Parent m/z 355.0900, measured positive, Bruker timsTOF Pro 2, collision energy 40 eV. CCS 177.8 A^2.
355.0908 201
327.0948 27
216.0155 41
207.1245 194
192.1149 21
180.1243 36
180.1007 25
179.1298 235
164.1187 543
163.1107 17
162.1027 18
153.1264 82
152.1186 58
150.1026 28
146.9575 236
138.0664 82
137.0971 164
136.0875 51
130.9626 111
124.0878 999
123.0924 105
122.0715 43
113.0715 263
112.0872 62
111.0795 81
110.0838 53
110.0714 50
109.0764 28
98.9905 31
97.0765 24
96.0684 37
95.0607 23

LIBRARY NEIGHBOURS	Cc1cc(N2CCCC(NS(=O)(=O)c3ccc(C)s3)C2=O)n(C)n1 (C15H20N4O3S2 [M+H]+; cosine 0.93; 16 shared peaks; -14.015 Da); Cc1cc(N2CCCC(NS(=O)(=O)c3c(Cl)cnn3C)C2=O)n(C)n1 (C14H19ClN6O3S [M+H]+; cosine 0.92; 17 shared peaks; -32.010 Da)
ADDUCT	[M+H]+
CANDIDATE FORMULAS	C14H18N4O3S2 (+2.0 ppm), C9H20ClFN2O9 (-4.0 ppm), C25H10N2O (+9.6 ppm); 128 CHNOPSFCl formulas within 10 ppm
FORMULA	C14H18N4O3S2
SMILES	Cc1cc(N2CCCC(NS(=O)(=O)c3cccs3)C2=O)n(C)n1
